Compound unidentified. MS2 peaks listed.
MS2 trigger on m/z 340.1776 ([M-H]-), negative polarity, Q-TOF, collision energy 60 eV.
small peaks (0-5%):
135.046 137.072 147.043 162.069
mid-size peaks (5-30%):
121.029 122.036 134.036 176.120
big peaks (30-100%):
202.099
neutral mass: 341.1852
fragments: 202.099 C11H12N3O-; 176.120 C10H14N3-; 137.072 C7H9N2O-; 134.036 C6H4N3O-; 122.036 C5H4N3O-
formula: C18H23N5O2
smiles: Cc1nn(C)c(=O)c(C(=O)Nc2cc(C3CC4CCC3C4)[nH]n2)c1C
